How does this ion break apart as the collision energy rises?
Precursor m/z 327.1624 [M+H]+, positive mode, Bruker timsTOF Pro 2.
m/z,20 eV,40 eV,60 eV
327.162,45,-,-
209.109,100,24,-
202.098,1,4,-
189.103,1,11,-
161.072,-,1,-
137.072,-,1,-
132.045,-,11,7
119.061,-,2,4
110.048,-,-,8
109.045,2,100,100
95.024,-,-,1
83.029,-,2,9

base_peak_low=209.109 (C11H14FN2O+); base_peak_high=109.045 (C7H6F+)
- Major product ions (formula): 209.109 C11H14FN2O+, 189.103 C11H13N2O+, 132.045 C8H6NO+, 109.045 C7H6F+
- Composition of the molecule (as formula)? C18H19FN4O
- Canonical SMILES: O=C(NCCCn1cnc2ccccc21)NCc1ccc(F)cc1
